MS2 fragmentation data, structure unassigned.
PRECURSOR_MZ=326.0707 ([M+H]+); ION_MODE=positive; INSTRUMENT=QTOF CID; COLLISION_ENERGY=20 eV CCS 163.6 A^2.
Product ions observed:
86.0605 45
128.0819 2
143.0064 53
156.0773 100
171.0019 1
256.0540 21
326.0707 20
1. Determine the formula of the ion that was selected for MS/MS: C14H14ClFN3O3+
2. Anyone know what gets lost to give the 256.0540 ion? C2H2N2O
3. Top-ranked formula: C14H13ClFN3O3
4. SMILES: Clc1cccc(F)c1CC(=O)N1CCOCC1c1ncon1
